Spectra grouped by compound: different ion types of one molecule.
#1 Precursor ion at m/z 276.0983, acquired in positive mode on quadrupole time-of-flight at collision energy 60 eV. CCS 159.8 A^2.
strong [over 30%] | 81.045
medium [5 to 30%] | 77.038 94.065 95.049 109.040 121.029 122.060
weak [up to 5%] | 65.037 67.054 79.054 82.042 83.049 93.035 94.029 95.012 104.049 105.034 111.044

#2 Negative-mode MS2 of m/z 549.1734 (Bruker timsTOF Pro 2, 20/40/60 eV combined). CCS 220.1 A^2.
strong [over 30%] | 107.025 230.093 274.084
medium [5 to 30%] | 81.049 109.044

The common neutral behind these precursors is 275.0910 from 276.0983 as [M+H]+; 275.0903 from 549.1734 as [2M-H]-.
1. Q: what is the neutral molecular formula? C13H13N3O4
2. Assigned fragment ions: from the [2M-H]- precursor, 274.084 C13H12N3O4-; 230.093 C12H12N3O2-; 107.025 C5H3N2O-
3. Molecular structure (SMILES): C(=O)(O)C1c2ccoc2CCN1C(=O)Cc1ccn[nH]1
